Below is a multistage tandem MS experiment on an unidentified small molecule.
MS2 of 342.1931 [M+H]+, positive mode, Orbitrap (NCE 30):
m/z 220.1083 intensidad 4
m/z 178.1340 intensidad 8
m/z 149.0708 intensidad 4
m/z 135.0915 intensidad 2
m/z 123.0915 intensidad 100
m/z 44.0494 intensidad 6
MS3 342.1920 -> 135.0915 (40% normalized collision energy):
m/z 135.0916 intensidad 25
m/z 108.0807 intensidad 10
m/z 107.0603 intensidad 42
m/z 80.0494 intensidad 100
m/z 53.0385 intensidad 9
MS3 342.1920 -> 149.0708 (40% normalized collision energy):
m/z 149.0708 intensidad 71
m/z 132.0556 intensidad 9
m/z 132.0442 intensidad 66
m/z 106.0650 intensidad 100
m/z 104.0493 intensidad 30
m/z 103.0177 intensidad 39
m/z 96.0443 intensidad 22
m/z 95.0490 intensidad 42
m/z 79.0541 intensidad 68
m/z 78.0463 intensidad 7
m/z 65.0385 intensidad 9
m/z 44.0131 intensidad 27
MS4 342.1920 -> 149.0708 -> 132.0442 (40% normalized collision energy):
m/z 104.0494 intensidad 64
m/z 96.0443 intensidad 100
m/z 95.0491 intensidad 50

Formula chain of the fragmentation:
C18H24N5O2+ -(C10H13N3O2)-> C8H11N2+
C18H24N5O2+ -(C10H15N3O)-> C8H9N2O+ -(H3N)-> C8H6NO+
Give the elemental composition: C18H23N5O2
Structural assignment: CCn1cnc2c1CCN(C(C)C(=O)Nc1ccc(C(N)=O)cc1)C2
